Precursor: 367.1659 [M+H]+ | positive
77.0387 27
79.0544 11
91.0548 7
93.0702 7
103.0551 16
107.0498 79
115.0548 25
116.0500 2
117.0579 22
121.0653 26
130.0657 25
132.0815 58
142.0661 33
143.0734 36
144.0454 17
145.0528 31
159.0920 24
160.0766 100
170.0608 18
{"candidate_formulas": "C21H22N2O4 (+1.8 ppm), C19H24F2N2OS (+2.4 ppm), C14H27N2O7P (+8.3 ppm), C18H23F5O2 (-8.7 ppm); 80 CHNOPSFCl formulas within 10 ppm", "formula": "C21H22N2O4", "fragments": "160.0766 C10H10NO+, 145.0528 C9H7NO+, 143.0734 C10H9N+, 142.0661 C10H8N+, 132.0815 C9H10N+, 121.0653 C8H9O+, 107.0498 C7H7O+, 77.0387 C6H5+", "smiles": "COC(=O)C(Cc1c[nH]c2ccccc12)NC(=O)CCc1ccccc1O", "name": "methyl (2S)-2-[3-(2-hydroxyphenyl)propanamido]-3-(1H-indol-3-yl)propanoate", "instrument": "Bruker timsTOF Pro 2", "collision_energy": "60 eV", "ccs": "182.1"}
